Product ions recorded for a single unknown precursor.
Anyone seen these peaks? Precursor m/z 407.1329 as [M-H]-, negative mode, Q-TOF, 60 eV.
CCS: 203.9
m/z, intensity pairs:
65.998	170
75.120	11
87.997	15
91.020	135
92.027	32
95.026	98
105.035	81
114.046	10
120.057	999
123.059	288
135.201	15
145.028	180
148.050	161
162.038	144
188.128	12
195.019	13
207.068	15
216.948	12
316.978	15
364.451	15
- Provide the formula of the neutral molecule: C19H19F3N4O3
- Structure, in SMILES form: CCn1nc(C(=O)NC2CC(=O)N(Cc3ccccc3C(F)(F)F)C2)ccc1=O
